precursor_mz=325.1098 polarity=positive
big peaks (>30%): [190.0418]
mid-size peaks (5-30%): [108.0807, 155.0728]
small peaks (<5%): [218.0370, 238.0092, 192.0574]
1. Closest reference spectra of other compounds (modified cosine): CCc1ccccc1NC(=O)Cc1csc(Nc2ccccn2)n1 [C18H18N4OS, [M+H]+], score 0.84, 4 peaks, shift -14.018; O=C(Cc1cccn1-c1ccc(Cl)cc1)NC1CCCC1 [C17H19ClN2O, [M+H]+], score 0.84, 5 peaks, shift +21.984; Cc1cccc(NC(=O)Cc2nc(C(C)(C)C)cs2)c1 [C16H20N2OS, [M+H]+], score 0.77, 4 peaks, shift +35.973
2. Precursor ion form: [M+H]+
3. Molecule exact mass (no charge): 324.1029
4. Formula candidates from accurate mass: C19H17ClN2O (-1.3 ppm), C11H19Cl2FN6 (-2.2 ppm), C15H18FN2O3P (-4.3 ppm); 32 CHNOPSFCl formulas within 5 ppm
5. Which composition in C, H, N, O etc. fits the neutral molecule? C19H17ClN2O
6. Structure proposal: Cc1ccccc1NC(=O)Cc1cccn1-c1ccc(Cl)cc1
7. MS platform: Orbitrap ID-X
8. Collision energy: NCE 30%
